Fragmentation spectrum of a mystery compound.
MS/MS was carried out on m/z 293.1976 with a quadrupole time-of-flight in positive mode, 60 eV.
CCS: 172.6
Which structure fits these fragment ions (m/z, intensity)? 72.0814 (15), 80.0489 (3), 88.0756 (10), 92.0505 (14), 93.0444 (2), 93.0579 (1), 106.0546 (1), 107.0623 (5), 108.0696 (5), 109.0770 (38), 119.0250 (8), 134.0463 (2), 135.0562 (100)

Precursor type [M+H]+; M(neutral) = 293.1976 - 1.0073 = 292.1903 Da.
Even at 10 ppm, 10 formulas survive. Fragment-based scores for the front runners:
C8H24N10S -1.0 ppm, 34%
C15H24N4O2 +1.4 ppm, 96%
C10H25ClN8 +4.3 ppm, 68%
C8H21FN10O +6.6 ppm, 38%
The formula C15H24N4O2 best accounts for the observed fragments, at +1.4 ppm and RDBE 6.
Fragment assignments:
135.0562 C7H7N2O+, loss of C8H18N2O
119.0250 C6H3N2O+, loss of C9H22N2O
109.0770 C6H9N2+, loss of C9H16N2O2
107.0623 C6H7N2+, loss of C9H18N2O2
92.0505 C6H6N+, loss of C9H19N3O2
88.0756 C4H10NO+, loss of C11H15N3O
72.0814 C4H10N+, loss of C11H15N3O2
Observed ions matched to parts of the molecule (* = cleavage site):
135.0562 *C(=O)Nc1ccnc(C)c1
119.0250 *C(=O)Nc1ccnc(*)c1
109.0770 *Nc1ccnc(C)c1
107.0623 *Nc1ccnc(C)c1
Pretty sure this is 1-[2-methyl-2-(morpholin-4-yl)propyl]-3-(2-methylpyridin-4-yl)urea, C15H24N4O2, SMILES Cc1cc(NC(=O)NCC(C)(C)N2CCOCC2)ccn1.
